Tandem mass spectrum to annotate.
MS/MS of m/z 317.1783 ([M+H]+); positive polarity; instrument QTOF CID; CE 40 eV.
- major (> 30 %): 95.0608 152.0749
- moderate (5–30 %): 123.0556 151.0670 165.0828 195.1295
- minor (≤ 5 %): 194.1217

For [M+H]+ the neutral molecule weighs 317.1783 - 1.0073 = 316.1710.
Formula: C17H21FN4O, +3.4 ppm, RDBE 9 (one of 24 candidates at 10 ppm).
How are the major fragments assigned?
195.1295 C11H16FN2+, loss of C6H6N2O
194.1217 C11H15FN2+, loss of C6H7N2O
165.0828 C9H10FN2+, loss of C8H12N2O
152.0749 C8H9FN2+, loss of C9H13N2O
151.0670 C8H8FN2+, loss of C9H14N2O
123.0556 C6H7N2O+, loss of C11H15FN2
95.0608 C5H7N2+, loss of C12H15FN2O
Q: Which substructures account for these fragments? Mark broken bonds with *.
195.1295 *N1CCN(CCC)c2ccc(F)cc21
194.1217 *N1CCN(CCC)c2ccc(F)cc21
165.0828 *CN1CCN(*)c2cc(F)ccc21
152.0749 *N1CCN(*)c2cc(F)ccc21
The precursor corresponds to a C17H21FN4O species with structure c1(CC(=O)N2CCN(CCC)c3ccc(F)cc32)ccn(C)n1.
